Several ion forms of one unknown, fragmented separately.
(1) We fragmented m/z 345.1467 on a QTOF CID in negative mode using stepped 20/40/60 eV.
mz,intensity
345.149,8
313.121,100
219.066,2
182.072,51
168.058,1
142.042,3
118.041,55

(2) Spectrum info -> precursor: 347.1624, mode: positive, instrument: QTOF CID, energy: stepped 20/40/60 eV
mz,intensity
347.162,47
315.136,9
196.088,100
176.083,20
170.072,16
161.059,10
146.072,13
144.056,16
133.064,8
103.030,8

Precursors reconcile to 346.1540 from 345.1467 as [M-H]-, 346.1551 from 347.1624 as [M+H]+.
formula	C19H18N6O
fragments	from the [M-H]- precursor, 313.121 C18H13N6-; 182.072 C11H8N3-; 118.041 C6H4N3-
smiles	n1c(-c2cccnc2)c[nH]c1C1CC(OC)CN1c1ncccc1C#N
